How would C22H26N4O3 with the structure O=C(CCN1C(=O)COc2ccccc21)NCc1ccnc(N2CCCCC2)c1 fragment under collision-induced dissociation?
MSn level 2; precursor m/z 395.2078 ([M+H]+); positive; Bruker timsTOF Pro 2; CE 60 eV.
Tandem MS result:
Mid-size peaks, 5-30%: 107.055 / 162.057 / 175.123 / 176.130 / 190.098 / 190.134 / 191.142 / 192.150 / 216.114 / 244.145
Big peaks, 30-100%: 134.060 / 246.160
